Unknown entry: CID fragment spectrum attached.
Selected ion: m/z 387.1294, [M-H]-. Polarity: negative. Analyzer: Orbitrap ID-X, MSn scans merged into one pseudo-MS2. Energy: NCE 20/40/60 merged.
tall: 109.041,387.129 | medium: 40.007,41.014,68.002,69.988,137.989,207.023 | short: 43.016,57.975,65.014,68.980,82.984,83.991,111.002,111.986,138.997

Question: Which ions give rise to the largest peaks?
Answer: 207.023 C9H7N2O2S-, 138.997 C5H3N2OS-, 137.989 C5H2N2OS-, 109.041 C5H5N2O-, 68.980 C3HS-
Question: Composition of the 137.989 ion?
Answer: C5H2N2OS-
Question: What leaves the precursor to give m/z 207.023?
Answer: C10H13FN2
Question: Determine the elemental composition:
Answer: C19H21FN4O2S
Question: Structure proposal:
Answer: C1CN(c2ccc(F)cc2)CCN1C(=O)Cc1csc(NC(=O)C2CC2)n1
